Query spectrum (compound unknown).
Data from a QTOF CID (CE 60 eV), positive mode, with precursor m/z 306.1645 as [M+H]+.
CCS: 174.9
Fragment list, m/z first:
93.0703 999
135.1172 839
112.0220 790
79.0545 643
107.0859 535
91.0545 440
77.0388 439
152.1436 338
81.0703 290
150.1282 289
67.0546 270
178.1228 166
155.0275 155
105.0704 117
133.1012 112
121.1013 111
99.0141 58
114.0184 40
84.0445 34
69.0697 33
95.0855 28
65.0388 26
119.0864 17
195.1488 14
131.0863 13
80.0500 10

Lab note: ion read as [M+H]+, so M = 306.1645 - 1.0073 = 305.1572 Da.
Tolerance 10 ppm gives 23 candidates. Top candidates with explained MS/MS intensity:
C13H24FN3O2S -0.3 ppm, 99%
C14H28NO2PS -2.0 ppm, 97%
C16H23N3OS +3.4 ppm, 99%
C9H20FN9S +8.5 ppm, 89%
Parsimony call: C16H23N3OS (+3.4 ppm, RDBE 7) beats C13H24FN3O2S, which covers the fragments equally but needs more heteroatom kinds.
Sub-formulas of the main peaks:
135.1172 C10H15+, loss of C6H9N3OS
112.0220 C5H6NS+, loss of C11H18N2O
107.0859 C8H11+, loss of C8H13N3OS
93.0703 C7H9+, loss of C9H15N3OS
79.0545 C6H7+, loss of C10H17N3OS
Substructure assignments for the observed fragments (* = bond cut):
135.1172 *CC1CC2CC(*)CC(C1)C2
112.0220 *CCc1nccs1
Confirmed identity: N-[2-(1,3-thiazol-2-yl)ethyl]-4-azatricyclo[4.3.1.1,3,8]undecane-4-carboxamide, C16H23N3OS, O=C(NCCc1nccs1)N1CC2CC3CC(C2)CC1C3
